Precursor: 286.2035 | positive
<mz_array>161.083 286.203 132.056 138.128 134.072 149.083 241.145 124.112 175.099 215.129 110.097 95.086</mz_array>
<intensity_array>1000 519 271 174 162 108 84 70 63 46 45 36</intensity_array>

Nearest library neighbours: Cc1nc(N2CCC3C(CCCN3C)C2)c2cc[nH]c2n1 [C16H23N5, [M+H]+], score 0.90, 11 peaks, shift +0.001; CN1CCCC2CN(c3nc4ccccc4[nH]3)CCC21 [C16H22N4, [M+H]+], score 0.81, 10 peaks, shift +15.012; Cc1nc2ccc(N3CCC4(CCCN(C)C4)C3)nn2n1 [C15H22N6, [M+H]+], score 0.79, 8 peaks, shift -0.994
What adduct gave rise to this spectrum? [M+H]+
Anyone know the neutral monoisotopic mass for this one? 285.1953
Formula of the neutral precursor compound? C16H23N5
Proposed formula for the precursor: C16H24N5+
Main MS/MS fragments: 161.083 C8H9N4+, 149.083 C7H9N4+, 138.128 C9H16N+, 134.072 C7H8N3+, 132.056 C7H6N3+
The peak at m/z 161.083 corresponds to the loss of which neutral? C8H15N
What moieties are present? tertiary amine, piperidine, pyrrolidine, pyrimidine
SMILES: Cc1nc(N2CCC3(CCCN(C)C3)C2)c2cc[nH]c2n1
Which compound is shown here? 7-methyl-2-{2-methyl-7H-pyrrolo[2,3-d]pyrimidin-4-yl}-2,7-diazaspiro[4.5]decane
Which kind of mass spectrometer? Bruker timsTOF Pro 2
Energy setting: 40 eV
Collision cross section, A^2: 170.9
